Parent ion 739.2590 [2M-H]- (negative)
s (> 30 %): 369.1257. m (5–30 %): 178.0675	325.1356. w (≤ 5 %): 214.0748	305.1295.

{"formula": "C20H19FN2O4", "fragments": "369.1257 C20H18FN2O4-, 325.1356 C19H18FN2O2-, 305.1295 C19H17N2O2-, 178.0675 C10H9FNO-", "smiles": "O=C(NC(Cc1ccccc1)C(=O)O)c1cc(N2CCCC2=O)ccc1F", "instrument": "Bruker timsTOF Pro 2", "collision_energy": "40 eV", "ccs": "254.1"}
